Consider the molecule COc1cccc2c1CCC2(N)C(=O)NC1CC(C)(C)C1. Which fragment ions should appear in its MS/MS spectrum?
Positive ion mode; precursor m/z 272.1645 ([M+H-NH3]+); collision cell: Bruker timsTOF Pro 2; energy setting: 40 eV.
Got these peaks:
83.086 4 C6H11+
91.055 27 C7H7+
107.050 8 C7H7O+
115.055 100 C9H7+
117.071 16 C9H9+
119.087 5 C9H11+
131.049 3 C9H7O+
131.073 3 C9H9N+
132.058 22 C9H8O+
145.066 98 C10H9O+
147.069 12 C9H9NO+
147.082 55 C10H11O+
162.092 25 C10H12NO+
173.061 11 C11H9O2+
175.062 34 C10H9NO2+
190.087 2 C11H12NO2+
CCS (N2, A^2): 171.2
